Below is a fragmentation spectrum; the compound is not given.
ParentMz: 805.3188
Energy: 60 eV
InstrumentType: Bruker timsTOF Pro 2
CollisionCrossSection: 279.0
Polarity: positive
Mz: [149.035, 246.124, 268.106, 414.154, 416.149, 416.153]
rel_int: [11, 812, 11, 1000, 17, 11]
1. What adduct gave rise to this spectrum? [2M+Na]+
2. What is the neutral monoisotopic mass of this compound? 391.1644
3. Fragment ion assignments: 414.154 C21H21N5NaO3+, 246.124 C13H16N3O2+
4. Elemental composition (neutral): C21H21N5O3
5. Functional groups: amide; benzene ring; pyridine
6. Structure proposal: NC(=O)c1ccc(C(=O)N2CCCCCC2c2noc(-c3ccccc3)n2)nc1
